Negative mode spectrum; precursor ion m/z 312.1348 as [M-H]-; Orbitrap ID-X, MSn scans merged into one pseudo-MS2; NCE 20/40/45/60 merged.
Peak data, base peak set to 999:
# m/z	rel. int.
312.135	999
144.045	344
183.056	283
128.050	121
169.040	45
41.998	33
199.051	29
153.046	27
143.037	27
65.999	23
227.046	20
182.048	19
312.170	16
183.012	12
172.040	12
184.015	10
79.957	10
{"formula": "C17H19N3O3", "precursor_ion": "C17H18N3O3-", "fragments": "183.056 C11H7N2O-; 144.045 C9H6NO-; 128.050 C9H6N-", "groups": "amide; benzene ring; pyridine; pyrrolidine", "smiles": "CC1CCN(C(=O)CNC(=O)c2c[nH]c3ccccc3c2=O)C1"}
